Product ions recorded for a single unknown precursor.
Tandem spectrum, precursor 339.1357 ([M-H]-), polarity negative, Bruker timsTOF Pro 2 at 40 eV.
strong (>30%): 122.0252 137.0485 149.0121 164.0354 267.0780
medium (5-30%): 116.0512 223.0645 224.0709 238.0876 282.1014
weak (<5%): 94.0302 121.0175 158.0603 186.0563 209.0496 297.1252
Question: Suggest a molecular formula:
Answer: C19H20N2O4
Question: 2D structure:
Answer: c12ccccc1CC(C(=O)Nc1ccc(OC)c(OC)c1)N2C(C)=O
